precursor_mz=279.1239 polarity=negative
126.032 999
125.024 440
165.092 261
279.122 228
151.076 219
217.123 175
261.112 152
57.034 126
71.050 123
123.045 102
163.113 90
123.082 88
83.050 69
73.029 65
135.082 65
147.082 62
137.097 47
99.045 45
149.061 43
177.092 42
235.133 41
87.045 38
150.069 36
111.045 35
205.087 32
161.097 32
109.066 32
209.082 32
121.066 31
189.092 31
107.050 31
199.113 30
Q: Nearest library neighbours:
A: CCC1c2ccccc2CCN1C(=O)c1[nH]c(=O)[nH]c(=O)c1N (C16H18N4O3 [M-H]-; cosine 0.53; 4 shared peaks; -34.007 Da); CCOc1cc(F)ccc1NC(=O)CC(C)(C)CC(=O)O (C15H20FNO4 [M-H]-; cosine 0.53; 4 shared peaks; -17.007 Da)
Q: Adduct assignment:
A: [M-H]-
Q: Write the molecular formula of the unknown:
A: C15H20O5
Q: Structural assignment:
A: CC1=C2CC3OC3(C)CCC3OC3(C)CC2(O)OC1=O
Q: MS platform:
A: Orbitrap ID-X
Q: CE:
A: NCE 20
